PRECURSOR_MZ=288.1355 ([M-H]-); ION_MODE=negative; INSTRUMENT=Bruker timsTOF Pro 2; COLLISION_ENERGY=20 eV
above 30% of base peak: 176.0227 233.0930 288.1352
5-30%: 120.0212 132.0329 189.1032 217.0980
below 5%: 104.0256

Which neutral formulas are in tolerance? C15H19N3O3 (+0.5 ppm), C13H24NO4P (-5.3 ppm), C13H16FN7 (-8.1 ppm); 20 CHNOPSFCl formulas within 10 ppm
Formula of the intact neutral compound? C15H19N3O3
Product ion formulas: 120.0212 C5H2N3O-
Assigned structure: CCc1nonc1NC(=O)c1ccc(OCC(C)C)cc1
